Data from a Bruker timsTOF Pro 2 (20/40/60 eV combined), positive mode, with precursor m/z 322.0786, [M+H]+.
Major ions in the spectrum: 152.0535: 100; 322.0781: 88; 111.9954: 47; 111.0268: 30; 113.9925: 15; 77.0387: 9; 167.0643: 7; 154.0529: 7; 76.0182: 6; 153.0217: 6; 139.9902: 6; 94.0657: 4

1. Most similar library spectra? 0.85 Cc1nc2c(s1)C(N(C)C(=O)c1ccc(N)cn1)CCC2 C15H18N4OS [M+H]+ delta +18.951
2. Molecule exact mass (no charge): 321.0703
3. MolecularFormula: C15H16ClN3OS
4. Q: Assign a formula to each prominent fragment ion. 167.0643 C8H11N2S+; 152.0535 C8H10NS+; 111.9954 C5H3ClN+; 111.0268 C6H7S+; 76.0182 C5H2N+
5. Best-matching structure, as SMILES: Cc1nc2c(s1)C(N(C)C(=O)c1ncccc1Cl)CCC2
6. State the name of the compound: 3-chloro-N-methyl-N-(2-methyl-4,5,6,7-tetrahydro-1,3-benzothiazol-7-yl)pyridine-2-carboxamide
